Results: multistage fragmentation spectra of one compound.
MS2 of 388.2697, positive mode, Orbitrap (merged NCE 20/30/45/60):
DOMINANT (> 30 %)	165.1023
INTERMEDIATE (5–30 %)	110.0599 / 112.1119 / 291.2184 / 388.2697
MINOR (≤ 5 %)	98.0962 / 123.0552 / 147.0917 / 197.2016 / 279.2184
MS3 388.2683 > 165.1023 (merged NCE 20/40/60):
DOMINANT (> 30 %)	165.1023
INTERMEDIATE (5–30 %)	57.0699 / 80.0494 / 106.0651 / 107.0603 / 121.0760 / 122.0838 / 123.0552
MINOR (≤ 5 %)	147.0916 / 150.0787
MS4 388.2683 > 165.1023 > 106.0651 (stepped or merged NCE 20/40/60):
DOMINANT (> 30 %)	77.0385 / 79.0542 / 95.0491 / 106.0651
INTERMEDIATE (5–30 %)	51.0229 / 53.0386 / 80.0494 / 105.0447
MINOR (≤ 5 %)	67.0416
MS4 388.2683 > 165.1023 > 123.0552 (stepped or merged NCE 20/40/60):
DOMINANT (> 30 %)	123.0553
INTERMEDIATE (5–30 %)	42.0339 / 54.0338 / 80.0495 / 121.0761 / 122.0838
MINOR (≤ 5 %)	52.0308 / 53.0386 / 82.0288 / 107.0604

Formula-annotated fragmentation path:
C21H34N5O2+ -(C12H21N3O)-> C9H13N2O+ -(C2H5NO)-> C7H8N+
C21H34N5O2+ -(C12H21N3O)-> C9H13N2O+ -(C3H6)-> C6H7N2O+
What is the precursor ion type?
[M+H]+
Provide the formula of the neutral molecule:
C21H33N5O2
Write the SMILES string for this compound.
Cc1nc(CN2CCC(CNC(=O)c3cn(C)nc3C(C)(C)C)CC2)oc1C
